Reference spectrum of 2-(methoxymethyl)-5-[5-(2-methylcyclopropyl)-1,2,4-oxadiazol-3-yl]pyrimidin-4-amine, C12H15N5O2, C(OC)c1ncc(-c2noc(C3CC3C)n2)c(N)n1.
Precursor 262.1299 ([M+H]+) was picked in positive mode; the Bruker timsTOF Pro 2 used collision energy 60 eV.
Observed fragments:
high (30-100%): [79.0295 [C4H3N2+] / 83.0495 / 92.0371 [C5H4N2+] / 94.0402 [C4H4N3+] / 106.0402 [C5H4N3+] / 108.0434 / 119.0479 / 121.0515 / 148.0625 [C6H6N5+]]
mid (5-30%): [92.0250 [C4H2N3+] / 93.0082 [C4HN2O+] / 93.0328 / 93.0453 [C5H5N2+] / 118.0405 [C6H4N3+] / 120.0425 / 131.0360 / 133.0389 / 133.0509 / 146.0474 [C6H4N5+] / 149.0463]
